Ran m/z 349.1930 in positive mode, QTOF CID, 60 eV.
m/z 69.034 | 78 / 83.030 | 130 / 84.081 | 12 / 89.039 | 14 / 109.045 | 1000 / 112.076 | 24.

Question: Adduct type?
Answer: [M+H]+
Question: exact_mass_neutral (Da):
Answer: 348.1849
Question: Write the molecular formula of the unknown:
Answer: C19H25FN2O3
Question: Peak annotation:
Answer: 109.045 C7H6F+; 69.034 C4H5O+
Question: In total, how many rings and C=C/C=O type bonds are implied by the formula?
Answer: 8
Question: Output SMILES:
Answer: C1CC(OCc2ccc(F)cc2)CCN1C(=O)C1CC(C)CC(=O)N1
Question: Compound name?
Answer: (4S,6S)-6-{4-[(4-fluorophenyl)methoxy]piperidine-1-carbonyl}-4-methylpiperidin-2-one
